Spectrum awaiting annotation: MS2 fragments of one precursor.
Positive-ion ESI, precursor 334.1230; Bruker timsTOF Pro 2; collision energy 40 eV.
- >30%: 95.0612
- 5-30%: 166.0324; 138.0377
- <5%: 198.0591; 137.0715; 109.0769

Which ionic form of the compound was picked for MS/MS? [M+H]+. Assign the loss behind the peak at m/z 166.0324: C8H12N2O2. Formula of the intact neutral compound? C16H19N3O3S. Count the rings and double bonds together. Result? 9. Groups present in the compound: ester; amide; methoxy; thiophene; pyrazole. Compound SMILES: c1(NC(=O)CCc2cnn(C)c2)scc(C2CC2)c1C(=O)OC. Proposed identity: methyl 4-cyclopropyl-2-[3-(1-methyl-1H-pyrazol-4-yl)propanamido]thiophene-3-carboxylate.
